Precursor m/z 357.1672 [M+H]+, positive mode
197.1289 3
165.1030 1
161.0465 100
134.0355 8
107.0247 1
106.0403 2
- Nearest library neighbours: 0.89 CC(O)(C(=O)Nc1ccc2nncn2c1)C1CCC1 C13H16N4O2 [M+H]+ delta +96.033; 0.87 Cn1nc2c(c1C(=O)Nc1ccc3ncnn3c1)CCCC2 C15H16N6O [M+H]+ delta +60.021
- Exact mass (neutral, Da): 356.1597
- Formulas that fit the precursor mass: C17H20N6O3 (+0.7 ppm), C14H26F2N2O4S (+5.0 ppm), C22H28S2 (-9.3 ppm); 68 CHNOPSFCl formulas within 10 ppm
- Molecular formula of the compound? C17H20N6O3
- Deduce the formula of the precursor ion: C17H21N6O3+
- Putative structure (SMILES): c1(NC(=O)C2CCOC2c2cnn(CCOC)c2)ccc2nncn2c1
- MS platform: Bruker timsTOF Pro 2
- Energy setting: 40 eV
- CCS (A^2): 185.7
